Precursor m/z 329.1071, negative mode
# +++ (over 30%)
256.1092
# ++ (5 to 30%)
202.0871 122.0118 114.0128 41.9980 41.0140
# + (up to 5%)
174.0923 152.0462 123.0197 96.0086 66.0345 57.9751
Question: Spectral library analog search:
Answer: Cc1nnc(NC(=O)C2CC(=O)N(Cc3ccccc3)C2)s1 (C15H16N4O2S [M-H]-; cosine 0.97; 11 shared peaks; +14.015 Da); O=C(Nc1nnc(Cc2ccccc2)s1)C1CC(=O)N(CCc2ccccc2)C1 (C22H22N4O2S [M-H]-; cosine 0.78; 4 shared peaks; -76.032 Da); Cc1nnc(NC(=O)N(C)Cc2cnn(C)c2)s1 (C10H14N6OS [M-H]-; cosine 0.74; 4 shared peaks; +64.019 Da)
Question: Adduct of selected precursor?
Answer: [M-H]-
Question: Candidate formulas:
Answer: C15H20ClFN2O3 (-0.8 ppm), C11H18F4N4OS (+1.9 ppm), C16H18N4O2S (-2.0 ppm), C15H23Cl2F3 (+4.5 ppm); 31 CHNOPSFCl formulas within 5 ppm
Question: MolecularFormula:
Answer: C16H18N4O2S
Question: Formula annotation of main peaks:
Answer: 202.0871 C12H12NO2-, 123.0197 C5H3N2O2-, 114.0128 C3H4N3S-, 96.0086 C4H2NO2-, 41.9980 CNO-
Question: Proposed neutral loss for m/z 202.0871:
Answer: C4H5N3S
Question: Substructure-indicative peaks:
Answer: 41.9980 = cyanate
Question: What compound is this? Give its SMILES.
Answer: Cc1nnc(NC(=O)C2CC(=O)N(C(C)c3ccccc3)C2)s1
Question: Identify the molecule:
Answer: N-(5-methyl-1,3,4-thiadiazol-2-yl)-5-oxo-1-(1-phenylethyl)pyrrolidine-3-carboxamide
Question: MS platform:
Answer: Orbitrap ID-X
Question: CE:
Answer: NCE 60%
